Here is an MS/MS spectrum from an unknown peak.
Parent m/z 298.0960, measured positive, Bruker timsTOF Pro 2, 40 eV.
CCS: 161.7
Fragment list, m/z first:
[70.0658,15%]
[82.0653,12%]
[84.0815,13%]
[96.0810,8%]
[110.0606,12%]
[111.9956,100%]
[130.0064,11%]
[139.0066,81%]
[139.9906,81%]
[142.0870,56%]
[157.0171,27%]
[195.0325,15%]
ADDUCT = [M+H]+
FORMULA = C13H16ClN3O3
SMILES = COC(=O)N1CCC(NC(=O)c2cc(Cl)ccn2)CC1
